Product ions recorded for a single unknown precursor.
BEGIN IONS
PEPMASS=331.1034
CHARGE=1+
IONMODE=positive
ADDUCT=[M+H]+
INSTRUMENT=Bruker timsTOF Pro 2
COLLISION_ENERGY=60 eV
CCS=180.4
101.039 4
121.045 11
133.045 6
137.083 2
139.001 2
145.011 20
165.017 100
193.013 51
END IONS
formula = C16H15FN4OS
smiles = n12c(C)nnc1CN(C(=O)c1sc3ccc(F)cc3c1C)CC2
